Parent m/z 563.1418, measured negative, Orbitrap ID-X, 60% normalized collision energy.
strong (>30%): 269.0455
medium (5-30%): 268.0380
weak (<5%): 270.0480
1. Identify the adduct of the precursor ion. [M-H]-
2. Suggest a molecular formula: C26H28O14
3. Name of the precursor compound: apiin
4. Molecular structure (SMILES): OC1C(O)C(CO)OC(Oc2cc(O)c3c(=O)cc(-c4ccc(O)cc4)oc3c2)C1OC1OCC(O)(CO)C1O
